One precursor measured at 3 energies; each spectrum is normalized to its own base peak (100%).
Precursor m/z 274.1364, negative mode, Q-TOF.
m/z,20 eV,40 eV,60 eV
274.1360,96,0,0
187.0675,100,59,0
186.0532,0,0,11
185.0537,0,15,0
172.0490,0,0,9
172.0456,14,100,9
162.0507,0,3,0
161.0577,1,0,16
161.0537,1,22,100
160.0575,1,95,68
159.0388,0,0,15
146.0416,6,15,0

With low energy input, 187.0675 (C11H8FN2-) is the prominent product ion; with high energy input, 161.0537 (C9H6FN2-) is.
What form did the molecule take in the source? [M-H]-. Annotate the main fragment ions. 187.0675 C11H8FN2-; 185.0537 C11H6FN2-; 172.0456 C10H5FN2-; 161.0537 C9H6FN2-; 160.0575 C10H7FN-; 159.0388 C9H4FN2-; 146.0416 C9H5FN-. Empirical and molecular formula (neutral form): C15H18FN3O. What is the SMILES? CCN(C)C(=O)C(C)Nc1ccnc2cc(F)ccc12.
